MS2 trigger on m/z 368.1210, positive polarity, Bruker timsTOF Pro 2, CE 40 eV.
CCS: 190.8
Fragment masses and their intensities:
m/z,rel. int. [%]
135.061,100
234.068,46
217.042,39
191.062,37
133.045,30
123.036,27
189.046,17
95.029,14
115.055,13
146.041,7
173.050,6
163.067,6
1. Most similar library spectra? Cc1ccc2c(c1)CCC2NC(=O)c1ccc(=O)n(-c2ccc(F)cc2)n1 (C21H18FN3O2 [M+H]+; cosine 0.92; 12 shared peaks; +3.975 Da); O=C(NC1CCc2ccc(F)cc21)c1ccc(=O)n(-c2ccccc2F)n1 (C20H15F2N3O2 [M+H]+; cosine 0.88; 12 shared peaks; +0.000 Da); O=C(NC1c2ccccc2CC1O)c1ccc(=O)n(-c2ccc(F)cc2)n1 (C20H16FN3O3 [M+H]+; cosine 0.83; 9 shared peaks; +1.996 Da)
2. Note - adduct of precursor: [M+H]+
3. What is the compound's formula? C20H15F2N3O2
4. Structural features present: amide; benzene ring; aryl fluoride
5. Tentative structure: O=C(NC1CCc2cc(F)ccc21)c1ccc(=O)n(-c2ccc(F)cc2)n1
